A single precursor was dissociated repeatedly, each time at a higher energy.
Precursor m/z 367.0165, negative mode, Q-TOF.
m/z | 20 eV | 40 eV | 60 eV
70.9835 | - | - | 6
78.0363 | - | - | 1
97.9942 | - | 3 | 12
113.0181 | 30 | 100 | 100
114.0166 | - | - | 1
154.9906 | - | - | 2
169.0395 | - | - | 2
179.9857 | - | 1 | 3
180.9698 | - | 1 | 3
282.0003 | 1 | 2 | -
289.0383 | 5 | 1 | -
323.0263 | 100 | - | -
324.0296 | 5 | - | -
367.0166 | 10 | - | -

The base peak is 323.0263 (C14H12ClN2O3S-) when the collision energy is low and 113.0181 (C4H5N2S-) when it is high.
- Adduct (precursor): [M-H]-
- Annotate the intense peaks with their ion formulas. 323.0263 C14H12ClN2O3S-, 113.0181 C4H5N2S-
- Which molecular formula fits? C15H13ClN2O5S
- Which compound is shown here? 2-{[2-(8-chloro-2,3-dihydro-1,4-benzodioxin-6-yl)acetamido]methyl}-1,3-thiazole-4-carboxylic acid
- Structure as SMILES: O=C(Cc1cc(Cl)c2c(c1)OCCO2)NCc1nc(C(=O)O)cs1
